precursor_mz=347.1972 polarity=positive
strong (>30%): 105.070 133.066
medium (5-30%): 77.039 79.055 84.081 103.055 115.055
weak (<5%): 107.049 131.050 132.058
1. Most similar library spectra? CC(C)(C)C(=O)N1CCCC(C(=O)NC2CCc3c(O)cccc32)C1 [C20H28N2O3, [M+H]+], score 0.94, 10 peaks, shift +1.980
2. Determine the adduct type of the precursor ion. [M+H]+
3. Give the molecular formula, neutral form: C19H26N2O4
4. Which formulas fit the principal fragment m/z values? 133.066 C9H9O+; 105.070 C8H9+; 103.055 C8H7+
5. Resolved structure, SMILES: O(CC)C(=O)N(C)C1CCN(C(=O)C2CCc3cccc(O)c32)CC1
6. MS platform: Bruker timsTOF Pro 2
7. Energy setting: 60 eV
8. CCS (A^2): 183.6
